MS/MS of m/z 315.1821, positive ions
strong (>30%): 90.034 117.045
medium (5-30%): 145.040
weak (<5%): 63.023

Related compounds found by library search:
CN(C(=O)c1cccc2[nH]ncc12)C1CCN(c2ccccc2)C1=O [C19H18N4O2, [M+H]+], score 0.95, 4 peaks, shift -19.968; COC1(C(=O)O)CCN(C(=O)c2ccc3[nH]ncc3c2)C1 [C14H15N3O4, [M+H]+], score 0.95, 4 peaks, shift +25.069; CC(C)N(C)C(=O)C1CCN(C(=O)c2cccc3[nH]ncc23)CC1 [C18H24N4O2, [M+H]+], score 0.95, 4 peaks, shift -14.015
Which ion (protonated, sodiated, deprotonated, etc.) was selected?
[M+H]+
Neutral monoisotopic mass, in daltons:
314.1743
Elemental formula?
C17H22N4O2
Identify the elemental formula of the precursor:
C17H23N4O2+
Which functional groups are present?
amide, benzene ring, piperidine, pyrazole
Structural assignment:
CCCNC(=O)C1CCN(C(=O)c2cccc3[nH]ncc23)CC1
Instrument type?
Bruker timsTOF Pro 2
CE:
60 eV
CCS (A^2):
178.7
